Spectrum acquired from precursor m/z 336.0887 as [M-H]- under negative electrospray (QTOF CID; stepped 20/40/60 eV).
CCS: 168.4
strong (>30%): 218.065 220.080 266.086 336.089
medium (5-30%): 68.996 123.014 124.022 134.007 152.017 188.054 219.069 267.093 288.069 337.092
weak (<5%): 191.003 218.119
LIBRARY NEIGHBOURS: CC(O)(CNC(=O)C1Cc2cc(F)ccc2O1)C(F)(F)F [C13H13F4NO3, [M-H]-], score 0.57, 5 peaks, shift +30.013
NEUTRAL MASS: 337.0959
CANDIDATE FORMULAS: C14H18F3NO3S (+0.1 ppm), C20H19NS2 (+0.3 ppm), C11H17ClFN5O4 (+2.0 ppm), C17H17F2NO2S (+3.5 ppm), C11H17ClF5N3O (-6.1 ppm); 77 CHNOPSFCl formulas within 10 ppm
FORMULA: C14H18F3NO3S
RDBE: 5
SMILES: O=S(c1ccccc1NCC1(CO)CCOCC1)C(F)(F)F
NAME: (4-{[(2-trifluoromethanesulfinylphenyl)amino]methyl}oxan-4-yl)methanol
